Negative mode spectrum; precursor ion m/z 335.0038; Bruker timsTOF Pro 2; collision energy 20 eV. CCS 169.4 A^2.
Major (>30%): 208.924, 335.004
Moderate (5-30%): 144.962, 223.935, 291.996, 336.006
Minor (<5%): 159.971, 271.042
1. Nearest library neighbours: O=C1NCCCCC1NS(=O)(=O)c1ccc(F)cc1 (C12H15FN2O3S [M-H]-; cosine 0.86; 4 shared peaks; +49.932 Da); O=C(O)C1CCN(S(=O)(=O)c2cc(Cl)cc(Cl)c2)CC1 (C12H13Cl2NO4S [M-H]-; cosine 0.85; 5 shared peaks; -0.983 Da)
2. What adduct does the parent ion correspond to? [M-H]-
3. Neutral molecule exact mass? 336.0102
4. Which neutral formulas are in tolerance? C12H14Cl2N2O3S (+2.6 ppm), C9H10FN4O5PS (+5.1 ppm), C11H11ClFN2O5P (+9.7 ppm); 123 CHNOPSFCl formulas within 10 ppm
5. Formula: C12H14Cl2N2O3S
6. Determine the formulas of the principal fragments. 291.996 C11H12Cl2NO2S-, 223.935 C6H4Cl2NO2S-, 208.924 C6H3Cl2O2S-, 144.962 C6H3Cl2-
7. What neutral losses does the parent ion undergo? CHNO (isocyanic acid) to 291.996
8. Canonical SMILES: CC1CN(S(=O)(=O)c2ccc(Cl)c(Cl)c2)CC1C(N)=O
